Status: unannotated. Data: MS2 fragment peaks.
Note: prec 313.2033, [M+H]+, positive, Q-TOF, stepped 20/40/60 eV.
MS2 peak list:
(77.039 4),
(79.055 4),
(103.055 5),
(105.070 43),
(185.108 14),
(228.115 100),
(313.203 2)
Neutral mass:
312.1950
What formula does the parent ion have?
C18H25N4O+
Annotate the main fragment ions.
228.115 C13H14N3O+, 185.108 C12H13N2+, 105.070 C8H9+, 103.055 C8H7+, 79.055 C6H7+, 77.039 C6H5+
Deduce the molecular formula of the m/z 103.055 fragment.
C8H7+
Mass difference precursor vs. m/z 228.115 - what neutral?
C5H11N
Diagnostic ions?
77.039 = phenyl
What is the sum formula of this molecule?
C18H24N4O
rdbe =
9
Functional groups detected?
urea, benzene ring, imidazole
2D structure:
CN(C(=O)NCc1nccn1CCc1ccccc1)C1CCC1
